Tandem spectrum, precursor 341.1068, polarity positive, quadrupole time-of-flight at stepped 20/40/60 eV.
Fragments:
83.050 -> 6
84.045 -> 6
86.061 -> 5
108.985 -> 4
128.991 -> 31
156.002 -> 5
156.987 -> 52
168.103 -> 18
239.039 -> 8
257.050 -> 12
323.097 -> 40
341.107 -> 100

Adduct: [M+H]+
Neutral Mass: 340.0990
Precursor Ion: C16H19ClFN2O3+
Fragments: 323.097 C16H17ClFN2O2+; 257.050 C11H11ClFN2O2+; 239.039 C11H9ClFN2O+; 156.987 C7H3ClFO+; 128.991 C6H3ClF+
Neutral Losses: H2O (water) to 323.097
Formula: C16H18ClFN2O3
Rdbe: 8
Groups: amide, lactam, benzene ring, aryl fluoride, aryl chloride
Smiles: O=C(NC1CCN(C2CCOCC2)C1=O)c1cc(F)cc(Cl)c1
